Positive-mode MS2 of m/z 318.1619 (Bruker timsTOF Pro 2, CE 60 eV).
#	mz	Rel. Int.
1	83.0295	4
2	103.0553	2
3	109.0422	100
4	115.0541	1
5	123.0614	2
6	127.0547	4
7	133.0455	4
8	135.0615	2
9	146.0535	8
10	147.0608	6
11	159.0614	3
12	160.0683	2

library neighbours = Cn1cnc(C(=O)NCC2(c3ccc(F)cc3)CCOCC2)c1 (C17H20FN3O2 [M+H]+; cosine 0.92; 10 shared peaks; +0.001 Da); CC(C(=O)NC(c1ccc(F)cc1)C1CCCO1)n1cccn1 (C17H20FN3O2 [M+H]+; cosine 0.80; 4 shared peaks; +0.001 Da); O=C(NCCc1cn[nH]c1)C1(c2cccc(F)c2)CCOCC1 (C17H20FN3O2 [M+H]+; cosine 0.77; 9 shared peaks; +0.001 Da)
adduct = [M+H]+
formula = C17H20FN3O2
fragments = 147.0608 C10H8F+; 146.0535 C10H7F+; 133.0455 C9H6F+
groups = amide, benzene ring, pyrazole, aryl fluoride
smiles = Cc1cc(C(=O)NCC2(c3ccc(F)cc3)CCOCC2)[nH]n1
name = N-{[4-(4-fluorophenyl)oxan-4-yl]methyl}-3-methyl-1H-pyrazole-5-carboxamide
